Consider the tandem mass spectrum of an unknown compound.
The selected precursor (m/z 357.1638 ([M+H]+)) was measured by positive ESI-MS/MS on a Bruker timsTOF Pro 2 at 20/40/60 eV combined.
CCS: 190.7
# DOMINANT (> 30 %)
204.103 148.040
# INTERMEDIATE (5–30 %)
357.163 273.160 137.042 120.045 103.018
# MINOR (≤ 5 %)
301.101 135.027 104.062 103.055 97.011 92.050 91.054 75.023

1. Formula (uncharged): C20H24N2O2S
2. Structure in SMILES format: CC(C)(C)NC(=O)c1ccc(C(=O)N2CCCC2c2cccs2)cc1
